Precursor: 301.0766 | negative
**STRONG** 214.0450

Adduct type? [M-H]-
Which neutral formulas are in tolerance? C14H20ClO3P (+0.1 ppm), C12H8F2N8 (-0.4 ppm), C14H14N4O2S (+0.4 ppm), C10H20ClFN2O3S (-9.4 ppm); 52 CHNOPSFCl formulas within 10 ppm
Suggest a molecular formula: C14H14N4O2S
Give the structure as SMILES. c1ccc(-c2nc3ccccn3c2NC(=O)NCCO)s1
MS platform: Bruker timsTOF Pro 2
Which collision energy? 20 eV
CCS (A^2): 170.1
